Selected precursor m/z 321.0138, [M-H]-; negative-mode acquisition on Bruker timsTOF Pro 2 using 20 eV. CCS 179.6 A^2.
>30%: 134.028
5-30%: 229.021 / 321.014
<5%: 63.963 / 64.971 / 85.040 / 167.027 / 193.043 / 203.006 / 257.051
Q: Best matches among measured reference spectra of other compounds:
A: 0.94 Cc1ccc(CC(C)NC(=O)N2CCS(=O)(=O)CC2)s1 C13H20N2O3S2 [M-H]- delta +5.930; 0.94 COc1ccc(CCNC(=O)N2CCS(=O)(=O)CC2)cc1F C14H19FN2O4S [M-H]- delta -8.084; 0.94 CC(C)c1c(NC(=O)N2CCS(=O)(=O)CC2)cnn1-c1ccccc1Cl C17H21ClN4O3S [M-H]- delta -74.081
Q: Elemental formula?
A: C11H15ClN2O3S2
Q: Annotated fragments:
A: 229.021 C9H10ClN2OS-, 134.028 C4H8NO2S-, 85.040 C3H5N2O-
Q: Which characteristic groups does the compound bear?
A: sulfone; urea; thiophene; aryl chloride
Q: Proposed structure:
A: O=C(NCCc1ccc(Cl)s1)N1CCS(=O)(=O)CC1
